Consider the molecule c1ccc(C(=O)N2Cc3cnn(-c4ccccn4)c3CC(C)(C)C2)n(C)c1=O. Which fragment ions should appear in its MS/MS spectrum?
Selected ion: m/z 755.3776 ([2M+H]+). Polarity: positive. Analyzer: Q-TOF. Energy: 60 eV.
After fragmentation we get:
big peaks [30-100%]: [378.1936 [C21H24N5O2+]]
mid-size peaks [5-30%]: [172.0877 [C10H10N3+]	241.1458 [C14H17N4+]]
